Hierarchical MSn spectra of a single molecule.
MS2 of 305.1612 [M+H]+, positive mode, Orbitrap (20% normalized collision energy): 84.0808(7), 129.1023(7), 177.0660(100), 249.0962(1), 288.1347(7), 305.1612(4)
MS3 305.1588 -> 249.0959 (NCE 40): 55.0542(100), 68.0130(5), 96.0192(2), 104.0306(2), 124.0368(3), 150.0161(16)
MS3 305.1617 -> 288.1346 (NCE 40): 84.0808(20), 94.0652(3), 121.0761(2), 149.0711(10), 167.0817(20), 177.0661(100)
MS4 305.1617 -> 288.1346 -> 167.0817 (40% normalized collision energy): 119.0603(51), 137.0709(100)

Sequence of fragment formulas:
C15H21N4O3+ -(H3N)-> C15H18N3O3+ -(C7H7NO)-> C8H11N2O2+
Which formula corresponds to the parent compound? C15H20N4O3. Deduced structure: NC(=O)C1CCCCN1C(=O)Cn1cnc2c(c1=O)CCC2.
